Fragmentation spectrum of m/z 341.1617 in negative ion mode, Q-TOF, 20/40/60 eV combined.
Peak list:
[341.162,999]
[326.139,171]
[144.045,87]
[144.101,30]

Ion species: [M-H]-. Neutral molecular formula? C18H22N4O3. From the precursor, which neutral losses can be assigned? CH3 (a methyl radical) to 326.139. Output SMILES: COc1ccc2[nH]cc(CC(=O)N3CCC4C(C3)NC(=O)N4C)c2c1.
